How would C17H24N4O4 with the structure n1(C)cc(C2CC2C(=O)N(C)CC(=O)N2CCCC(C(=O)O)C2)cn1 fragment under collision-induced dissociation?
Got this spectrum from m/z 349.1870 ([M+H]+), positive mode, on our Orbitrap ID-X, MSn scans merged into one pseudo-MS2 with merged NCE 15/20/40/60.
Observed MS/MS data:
Product m/z,Intensity,ion
53.0386,0.04,C4H5+
80.0495,0.15,C5H6N+
93.0448,0.03,C5H5N2+
93.0574,0.03,C6H7N+
94.0652,0.16,C6H8N+
104.0496,0.03,C7H6N+
105.0448,0.03,C6H5N2+
108.0446,0.05,C6H6NO+
121.0762,0.32,C7H9N2+
122.0602,0.03,C7H8NO+
149.0710,1.00,C8H9N2O+
220.1083,0.61,C11H14N3O2+
